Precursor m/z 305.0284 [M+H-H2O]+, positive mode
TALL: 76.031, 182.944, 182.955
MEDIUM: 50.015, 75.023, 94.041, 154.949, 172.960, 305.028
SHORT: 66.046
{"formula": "C14H15BrN2O2", "smiles": "N(CC(O)c1cccn1C)C(=O)c1ccccc1Br", "instrument": "Orbitrap ID-X, MSn scans merged into one pseudo-MS2", "collision_energy": "stepped or merged NCE 20/30/40/60"}
